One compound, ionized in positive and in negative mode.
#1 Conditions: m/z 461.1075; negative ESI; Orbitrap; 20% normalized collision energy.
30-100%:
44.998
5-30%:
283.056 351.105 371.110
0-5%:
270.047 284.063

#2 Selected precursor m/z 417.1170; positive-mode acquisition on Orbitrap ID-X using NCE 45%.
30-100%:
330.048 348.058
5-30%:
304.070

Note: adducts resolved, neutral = 416.1093 from 461.1075 as [M+HCOO]-, 416.1097 from 417.1170 as [M+H]+.
- So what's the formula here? C20H15F3N4O3
- Which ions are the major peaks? from the [M+HCOO]- precursor, 44.998 CHO2-
- Assign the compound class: Diazanaphthalenes / Naphthyridines
- Molecular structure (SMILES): NC1C2CN(c3nc4c(cc3F)c(=O)c(C(=O)O)cn4-c3ccc(F)cc3F)CC12
- What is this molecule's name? Trovafloxacin
